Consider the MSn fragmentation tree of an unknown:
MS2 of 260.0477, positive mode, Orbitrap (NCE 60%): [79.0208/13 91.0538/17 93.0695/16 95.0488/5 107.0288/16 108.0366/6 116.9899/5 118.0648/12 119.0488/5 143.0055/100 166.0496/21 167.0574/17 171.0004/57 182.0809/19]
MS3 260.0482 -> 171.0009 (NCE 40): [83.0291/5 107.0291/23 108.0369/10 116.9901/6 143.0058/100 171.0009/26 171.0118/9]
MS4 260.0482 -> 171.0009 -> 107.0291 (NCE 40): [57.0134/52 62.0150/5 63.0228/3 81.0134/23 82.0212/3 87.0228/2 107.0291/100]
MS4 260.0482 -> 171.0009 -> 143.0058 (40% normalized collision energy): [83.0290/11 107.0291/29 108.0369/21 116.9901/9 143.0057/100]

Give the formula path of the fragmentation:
C11H12ClFNO3+ -(C3H7NO2)-> C8H5ClFO+ -(CHClO)-> C7H4F+
C11H12ClFNO3+ -(C3H7NO2)-> C8H5ClFO+ -(CO)-> C7H5ClF+
Which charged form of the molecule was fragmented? [M+H]+
What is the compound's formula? C11H11ClFNO3
Canonical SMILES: Cc1cc(C(=O)NC(C)C(=O)O)c(Cl)cc1F
